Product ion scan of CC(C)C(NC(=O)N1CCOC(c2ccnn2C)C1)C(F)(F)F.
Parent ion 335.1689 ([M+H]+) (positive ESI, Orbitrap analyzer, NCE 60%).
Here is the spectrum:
#mz	Rel. Int.	Annotation
168.113	18	C8H14N3O+
150.066	7	C7H8N3O+
125.071	23	C6H9N2O+
123.079	28	C6H9N3+
122.071	9	C6H8N3+
109.076	8	C6H9N2+
107.060	7	C6H7N2+
97.076	54	C5H9N2+
96.068	9	C5H8N2+
95.060	100	C5H7N2+
86.060	17	C4H8NO+
83.060	14	C4H7N2+
72.044	88	C3H6NO+
58.065	7	C3H8N+
56.049	16	C3H6N+
44.049	24	C2H6N+
